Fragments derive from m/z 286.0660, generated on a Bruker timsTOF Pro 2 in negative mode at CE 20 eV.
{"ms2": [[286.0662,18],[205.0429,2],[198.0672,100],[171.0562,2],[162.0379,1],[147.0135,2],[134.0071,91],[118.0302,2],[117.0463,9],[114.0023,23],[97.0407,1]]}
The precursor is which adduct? [M-H]-
Anyone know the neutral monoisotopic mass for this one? 287.0728
Ion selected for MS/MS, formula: C14H12N3O2S-
Key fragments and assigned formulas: 134.0071 C7H4NS-, 117.0463 C7H5N2-
Give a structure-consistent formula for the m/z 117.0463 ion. C7H5N2-
Q: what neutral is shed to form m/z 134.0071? C7H8N2O2
Candidate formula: C14H13N3O2S
Rings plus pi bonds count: 10
List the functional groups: amide; nitrile; thioether; benzene ring
Report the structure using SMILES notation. Cc1cc(NC(=O)C(C)Sc2ccc(C#N)cc2)on1
